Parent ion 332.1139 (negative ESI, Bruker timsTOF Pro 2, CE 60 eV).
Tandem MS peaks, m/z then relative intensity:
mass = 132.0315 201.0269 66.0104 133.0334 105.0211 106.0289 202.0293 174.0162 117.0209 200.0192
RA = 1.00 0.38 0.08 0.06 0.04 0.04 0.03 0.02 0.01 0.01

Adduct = [M-H]-
Formula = C16H14F3N5
Smiles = FC(F)(F)c1nc(NCc2ccc(C3CC3)cc2)c2nc[nH]c2n1
